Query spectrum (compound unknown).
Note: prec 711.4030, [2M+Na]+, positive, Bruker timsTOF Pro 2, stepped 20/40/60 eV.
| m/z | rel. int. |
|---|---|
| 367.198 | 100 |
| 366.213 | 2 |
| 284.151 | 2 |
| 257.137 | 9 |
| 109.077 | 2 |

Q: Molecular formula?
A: C16H24N8O
Q: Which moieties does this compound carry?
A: lactam, secondary amine, pyrazole
Q: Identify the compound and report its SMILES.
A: C1(NCc2nnnn2C2CC2)CC(=O)N(C)C1c1c(C)nn(C)c1C
